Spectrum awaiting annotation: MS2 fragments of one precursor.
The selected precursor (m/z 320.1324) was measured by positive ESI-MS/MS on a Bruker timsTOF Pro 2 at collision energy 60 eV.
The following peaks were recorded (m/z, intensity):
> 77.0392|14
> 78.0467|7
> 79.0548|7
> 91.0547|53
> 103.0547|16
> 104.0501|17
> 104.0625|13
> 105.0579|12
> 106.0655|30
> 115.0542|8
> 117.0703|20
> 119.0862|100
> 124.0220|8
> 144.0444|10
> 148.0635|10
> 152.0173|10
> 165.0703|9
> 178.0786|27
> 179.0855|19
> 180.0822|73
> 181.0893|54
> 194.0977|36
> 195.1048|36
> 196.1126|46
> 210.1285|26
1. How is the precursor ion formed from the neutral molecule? [M+H]+
2. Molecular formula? C17H21NO3S
3. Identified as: 2-(4-{[(3,5-dimethylphenyl)methyl]amino}benzenesulfonyl)ethan-1-ol
4. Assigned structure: Cc1cc(C)cc(CNc2ccc(S(=O)(=O)CCO)cc2)c1
